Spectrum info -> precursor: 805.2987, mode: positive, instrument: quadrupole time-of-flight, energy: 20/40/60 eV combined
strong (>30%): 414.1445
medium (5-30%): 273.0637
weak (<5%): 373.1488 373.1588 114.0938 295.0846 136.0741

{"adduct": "[2M+Na]+", "neutral_mass": "391.1543", "formula": "C19H22FN3O5", "smiles": "Cc1ccc(-c2noc(CCC(=O)N(CC(=O)O)C3CCOCC3)n2)cc1F"}
